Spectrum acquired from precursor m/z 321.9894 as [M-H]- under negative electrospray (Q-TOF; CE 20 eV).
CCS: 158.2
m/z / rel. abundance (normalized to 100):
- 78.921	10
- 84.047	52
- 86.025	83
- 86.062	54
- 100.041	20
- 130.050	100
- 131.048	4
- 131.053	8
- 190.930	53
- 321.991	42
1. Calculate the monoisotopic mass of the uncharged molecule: 322.9969
2. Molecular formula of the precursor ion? C11H11BrF2NO3-
3. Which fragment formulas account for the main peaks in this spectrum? 130.050 C5H8NO3-; 86.062 C4H8NO-; 86.025 C3H4NO2-
4. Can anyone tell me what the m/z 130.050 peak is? C5H8NO3-
5. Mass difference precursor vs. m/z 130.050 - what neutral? C6H3BrF2
6. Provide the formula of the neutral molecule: C11H12BrF2NO3
7. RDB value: 5
8. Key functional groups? amide; alcohol; benzene ring; aryl fluoride; aryl bromide
9. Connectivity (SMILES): CC(O)C(CO)NC(=O)c1cc(F)cc(Br)c1F
